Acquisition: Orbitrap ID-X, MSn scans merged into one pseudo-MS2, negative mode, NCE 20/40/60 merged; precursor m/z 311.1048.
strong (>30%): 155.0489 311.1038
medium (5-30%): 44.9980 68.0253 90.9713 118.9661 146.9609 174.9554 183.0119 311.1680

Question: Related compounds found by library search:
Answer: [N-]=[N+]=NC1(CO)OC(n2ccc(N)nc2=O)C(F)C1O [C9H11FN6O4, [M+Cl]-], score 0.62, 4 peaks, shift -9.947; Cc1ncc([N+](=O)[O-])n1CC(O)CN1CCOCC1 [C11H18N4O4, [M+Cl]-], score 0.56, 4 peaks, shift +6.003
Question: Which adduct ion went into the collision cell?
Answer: [M-H]-
Question: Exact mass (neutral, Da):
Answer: 312.1123
Question: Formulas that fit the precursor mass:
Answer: C11H22Cl2N4O2 (+0.3 ppm), C18H12N6 (-0.9 ppm), C20H15F3 (-1.6 ppm), C8H18FN6O4P (+3.1 ppm); 23 CHNOPSFCl formulas within 5 ppm
Question: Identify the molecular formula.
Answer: C18H12N6
Question: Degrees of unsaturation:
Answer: 16
Question: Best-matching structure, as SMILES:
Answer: [nH]1cc(-c2nc3nccc(-c4cccnc4)n3n2)c2ccccc12
